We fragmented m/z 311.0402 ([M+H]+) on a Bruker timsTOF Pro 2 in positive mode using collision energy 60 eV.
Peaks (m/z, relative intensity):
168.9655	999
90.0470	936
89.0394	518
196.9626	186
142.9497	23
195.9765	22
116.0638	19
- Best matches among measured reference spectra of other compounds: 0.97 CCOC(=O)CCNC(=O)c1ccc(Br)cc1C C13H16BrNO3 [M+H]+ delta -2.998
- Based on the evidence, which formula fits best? C13H15BrN2O2
- Any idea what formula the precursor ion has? C13H16BrN2O2+
- Structural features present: amide, lactam, benzene ring, aryl bromide
- Which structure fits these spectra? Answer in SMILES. Cc1cc(Br)cc(C(=O)NC2CCC(=O)NC2)c1
